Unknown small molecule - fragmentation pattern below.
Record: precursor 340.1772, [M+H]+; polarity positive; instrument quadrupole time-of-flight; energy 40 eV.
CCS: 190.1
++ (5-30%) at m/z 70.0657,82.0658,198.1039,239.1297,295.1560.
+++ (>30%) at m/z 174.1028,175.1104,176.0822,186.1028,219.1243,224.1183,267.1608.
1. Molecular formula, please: C18H21N5O2
2. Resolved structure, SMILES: NC(=O)c1cc(N2CCN(CC(=O)Nc3ccccc3)CC2)ccn1
